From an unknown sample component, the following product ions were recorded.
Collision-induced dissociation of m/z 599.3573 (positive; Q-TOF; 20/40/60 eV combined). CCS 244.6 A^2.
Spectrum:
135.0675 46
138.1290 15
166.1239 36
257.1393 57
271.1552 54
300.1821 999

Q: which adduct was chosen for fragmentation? [2M+H]+
Which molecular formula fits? C16H21N5O
Moieties: secondary amine, pyrrolidine, pyrimidine
Known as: 4-[3-(5-methylpyrimidin-2-yl)-1,2,4-oxadiazol-5-yl]-2-azaspiro[4.5]decane
Inferred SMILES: Cc1cnc(-c2noc(C3CNCC34CCCCC4)n2)nc1
